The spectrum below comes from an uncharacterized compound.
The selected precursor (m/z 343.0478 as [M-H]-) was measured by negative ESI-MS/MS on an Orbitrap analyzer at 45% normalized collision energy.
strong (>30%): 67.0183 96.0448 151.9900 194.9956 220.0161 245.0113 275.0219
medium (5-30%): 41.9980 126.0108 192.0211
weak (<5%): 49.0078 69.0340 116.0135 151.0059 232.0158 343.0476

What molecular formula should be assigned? C17H13ClN2O4. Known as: N-(4-chloro-2-{[(2-furylmethyl)amino]carbonyl}phenyl)-2-furamide. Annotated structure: O=C(Nc1ccc(Cl)cc1C(=O)NCc1ccco1)c1ccco1.
